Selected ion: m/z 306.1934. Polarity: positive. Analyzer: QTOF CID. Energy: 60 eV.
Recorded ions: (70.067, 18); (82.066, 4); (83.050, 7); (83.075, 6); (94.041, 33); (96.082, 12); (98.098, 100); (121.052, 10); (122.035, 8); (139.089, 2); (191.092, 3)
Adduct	[M+H]+
Formula	C15H23N5O2
Smiles	Nc1nccnc1C(=O)NC1CCN(CC2CCOC2)CC1
